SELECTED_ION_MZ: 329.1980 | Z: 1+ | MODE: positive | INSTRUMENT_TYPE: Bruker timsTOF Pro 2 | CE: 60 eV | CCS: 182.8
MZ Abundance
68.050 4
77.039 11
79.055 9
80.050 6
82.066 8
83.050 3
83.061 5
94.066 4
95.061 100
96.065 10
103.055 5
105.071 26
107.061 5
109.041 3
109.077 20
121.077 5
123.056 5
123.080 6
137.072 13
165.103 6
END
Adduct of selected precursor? [M+H]+
Neutral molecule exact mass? 328.1899
Ion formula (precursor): C18H25N4O2+
Dominant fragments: 165.103 C9H13N2O+; 137.072 C7H9N2O+; 109.077 C6H9N2+; 105.071 C8H9+; 95.061 C5H7N2+; 82.066 C5H8N+; 79.055 C6H7+; 77.039 C6H5+
Formula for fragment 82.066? C5H8N+
Which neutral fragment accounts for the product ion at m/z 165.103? C9H12N2O
Diagnostic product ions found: 77.039 = phenyl
What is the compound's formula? C18H24N4O2
Unsaturation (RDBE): 9
What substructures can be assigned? urea; benzene ring; pyrazole
What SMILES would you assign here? Cc1cccc(CNC(=O)NC2CCCOC2c2cnn(C)c2)c1
